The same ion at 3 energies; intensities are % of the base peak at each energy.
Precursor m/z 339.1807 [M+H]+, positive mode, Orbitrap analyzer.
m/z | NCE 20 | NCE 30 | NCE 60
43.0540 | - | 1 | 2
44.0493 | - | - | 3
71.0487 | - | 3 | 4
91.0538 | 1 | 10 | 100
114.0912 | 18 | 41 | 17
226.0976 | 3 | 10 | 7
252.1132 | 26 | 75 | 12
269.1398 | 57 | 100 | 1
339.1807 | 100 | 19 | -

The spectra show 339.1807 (C19H23N4O2+) as the strongest signal at low energy, with 91.0538 (C7H7+) taking its place at high energy.
fragments: 269.1398 C15H17N4O+; 252.1132 C15H14N3O+; 114.0912 C6H12NO+; 91.0538 C7H7+
formula: C19H22N4O2
smiles: CCCC(=O)NCCn1c(=O)n(Cc2ccccc2)c2cccnc21
name: N-(2-{1-BENZYL-2-OXO-1H,2H,3H-IMIDAZO[4,5-B]PYRIDIN-3-YL}ETHYL)BUTANAMIDE
